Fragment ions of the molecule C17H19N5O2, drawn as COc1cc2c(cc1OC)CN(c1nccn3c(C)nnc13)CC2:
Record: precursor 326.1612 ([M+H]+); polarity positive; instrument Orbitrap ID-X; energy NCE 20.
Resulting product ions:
ABUNDANT [> 30 %]: [326.1606 [C17H20N5O2+]]
LESS ABUNDANT [5–30 %]: [177.0908 [C11H13O2+]]
LOW ABUNDANCE [≤ 5 %]: [192.1016 [C11H14NO2+]]
